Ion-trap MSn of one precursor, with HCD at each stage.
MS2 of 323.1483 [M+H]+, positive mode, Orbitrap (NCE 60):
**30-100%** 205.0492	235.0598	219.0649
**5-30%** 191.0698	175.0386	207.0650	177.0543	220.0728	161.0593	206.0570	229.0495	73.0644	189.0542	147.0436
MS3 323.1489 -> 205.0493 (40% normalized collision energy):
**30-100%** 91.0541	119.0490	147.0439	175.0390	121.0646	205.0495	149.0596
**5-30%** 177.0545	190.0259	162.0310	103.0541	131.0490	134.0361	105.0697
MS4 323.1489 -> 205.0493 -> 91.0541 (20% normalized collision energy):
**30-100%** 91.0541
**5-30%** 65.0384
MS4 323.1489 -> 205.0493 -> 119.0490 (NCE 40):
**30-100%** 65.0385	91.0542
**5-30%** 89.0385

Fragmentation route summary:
C17H23O6+ -(C6H14O2)-> C11H9O4+
1. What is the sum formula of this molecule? C17H22O6
2. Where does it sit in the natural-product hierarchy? Shikimates and Phenylpropanoids; Coumarins
3. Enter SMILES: c12ccc(=O)oc1cc(OC)c(CC(O)C(C)(C)OC)c2OC
4. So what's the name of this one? 6-[(2S)-2-hydroxy-3-methoxy-3-methylbutyl]-5,7-dimethoxychromen-2-one
